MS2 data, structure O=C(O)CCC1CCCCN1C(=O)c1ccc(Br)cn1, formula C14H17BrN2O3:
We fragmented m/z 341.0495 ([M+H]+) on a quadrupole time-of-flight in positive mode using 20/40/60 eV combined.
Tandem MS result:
Low abundance, below 5%	76.0192 [C5H2N+], 95.0861 [C7H11+], 123.0815 [C8H11O+], 201.9496, 212.9657 [C7H6BrN2O+], 305.0287 [C14H14BrN2O+]
Less abundant, 5-30%	173.9551, 341.0498 [C14H18BrN2O3+]
Abundant, above 30% of base peak	155.9450 [C5H3BrN+], 183.9399 [C6H3BrNO+], 323.0391 [C14H16BrN2O2+]
CCS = 166.3
